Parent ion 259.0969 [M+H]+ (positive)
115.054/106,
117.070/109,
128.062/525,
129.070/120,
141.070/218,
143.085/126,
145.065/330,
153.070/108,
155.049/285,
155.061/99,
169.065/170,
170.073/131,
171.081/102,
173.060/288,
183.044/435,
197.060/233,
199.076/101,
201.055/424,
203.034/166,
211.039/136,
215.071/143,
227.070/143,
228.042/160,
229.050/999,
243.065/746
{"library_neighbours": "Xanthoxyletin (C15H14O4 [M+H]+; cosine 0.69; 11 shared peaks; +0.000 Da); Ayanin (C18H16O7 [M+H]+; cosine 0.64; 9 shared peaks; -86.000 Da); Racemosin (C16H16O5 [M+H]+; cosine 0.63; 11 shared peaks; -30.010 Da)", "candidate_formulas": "C15H14O4 (+1.6 ppm), C9H20Cl2N2O2 (-2.2 ppm), C10H15ClN4O2 (+4.9 ppm); 13 CHNOPSFCl formulas within 5 ppm", "formula": "C15H14O4", "fragments": "243.065 C14H11O4+; 229.050 C13H9O4+; 201.055 C12H9O3+; 197.060 C13H9O2+; 183.044 C12H7O2+; 173.060 C11H9O2+; 155.049 C11H7O+; 128.062 C10H8+", "class": "Pyranocoumarins", "name": "Luvangetin", "smiles": "COc1c2c(cc3ccc(=O)oc13)C=CC(C)(C)O2", "reported_from": "Zanthoxylum avicennae, Zanthoxylum ailanthoides, Brosimum rubescens, Brosimum gaudichaudii and others", "instrument": "Orbitrap ID-X", "collision_energy": "NCE 60"}
